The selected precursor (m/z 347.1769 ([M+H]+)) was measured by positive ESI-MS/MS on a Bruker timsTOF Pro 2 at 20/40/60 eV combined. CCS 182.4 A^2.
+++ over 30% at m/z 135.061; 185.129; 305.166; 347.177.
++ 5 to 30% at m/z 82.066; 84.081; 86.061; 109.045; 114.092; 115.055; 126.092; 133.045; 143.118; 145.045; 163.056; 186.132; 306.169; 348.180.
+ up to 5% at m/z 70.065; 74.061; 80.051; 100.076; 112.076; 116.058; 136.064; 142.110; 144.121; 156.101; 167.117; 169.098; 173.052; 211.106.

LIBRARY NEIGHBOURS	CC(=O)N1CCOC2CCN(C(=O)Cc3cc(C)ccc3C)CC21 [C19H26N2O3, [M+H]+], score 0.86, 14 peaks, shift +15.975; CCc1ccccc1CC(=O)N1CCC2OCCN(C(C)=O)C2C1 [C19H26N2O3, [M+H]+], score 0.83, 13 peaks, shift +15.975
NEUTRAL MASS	346.1693
FORMULA	C19H23FN2O3
FRAGMENTS	305.166 C17H22FN2O2+, 185.129 C9H17N2O2+, 135.061 C9H8F+
DIAGNOSTIC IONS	109.045 = fluorobenzyl; 84.081 = tetrahydropyridinium (piperidine type)
RDBE	9
SMILES	CC(=O)N1CCOC2CCN(C(=O)CC=Cc3ccccc3F)CC21
